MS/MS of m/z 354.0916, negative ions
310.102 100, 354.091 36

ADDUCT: [M-H]-
FORMULA: C18H17N3O3S
FRAGMENTS: 310.102 C17H16N3OS-
NEUTRAL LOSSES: CO2 (carbon dioxide) to 310.102
RDBE: 12
SMILES: O=C(O)c1ccc2nc(C=Cc3ccnn3C3CCOCC3)sc2c1
INSTRUMENT: Bruker timsTOF Pro 2
COLLISION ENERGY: 20 eV
CCS: 275.8
